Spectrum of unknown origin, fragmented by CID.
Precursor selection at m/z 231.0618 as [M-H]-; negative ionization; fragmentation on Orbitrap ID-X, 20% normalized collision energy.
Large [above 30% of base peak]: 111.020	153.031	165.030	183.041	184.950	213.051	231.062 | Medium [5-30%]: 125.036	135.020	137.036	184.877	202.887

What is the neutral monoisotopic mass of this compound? 232.0695. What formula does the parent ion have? C8H11N2O6-. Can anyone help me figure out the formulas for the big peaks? 213.051 C8H9N2O5-, 183.041 C7H7N2O4-, 165.030 C7H5N2O3-, 153.031 C6H5N2O3-, 111.020 C4H3N2O2-. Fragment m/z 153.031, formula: C6H5N2O3-. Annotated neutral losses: H2O (water) to 213.051. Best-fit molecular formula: C8H12N2O6. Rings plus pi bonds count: 4. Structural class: Amino acids, peptides, and analogues. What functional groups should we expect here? lactam; alcohol; piperidine. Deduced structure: O=C1NC2C(O)C(O)C(O)C(CO)N2C1=O. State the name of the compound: kifunensine. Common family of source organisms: Streptomycetaceae.
